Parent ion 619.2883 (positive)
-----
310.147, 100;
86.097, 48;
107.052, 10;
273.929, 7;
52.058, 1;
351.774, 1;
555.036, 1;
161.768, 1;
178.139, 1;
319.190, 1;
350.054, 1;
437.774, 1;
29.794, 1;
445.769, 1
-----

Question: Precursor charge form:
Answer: [2M+H]+
Question: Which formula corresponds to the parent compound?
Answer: C16H23NO3S
Question: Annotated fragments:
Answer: 310.147 C16H24NO3S+; 86.097 C5H12N+
Question: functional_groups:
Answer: amide; sulfone; benzene ring
Question: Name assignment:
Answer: N-cyclopropyl-N-ethyl-2-[4-(propane-2-sulfonyl)phenyl]acetamide
Question: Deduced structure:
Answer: CCN(C(=O)Cc1ccc(S(=O)(=O)C(C)C)cc1)C1CC1
Question: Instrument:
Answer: Bruker timsTOF Pro 2
Question: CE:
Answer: 20/40/60 eV combined
Question: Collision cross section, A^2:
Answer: 240.0
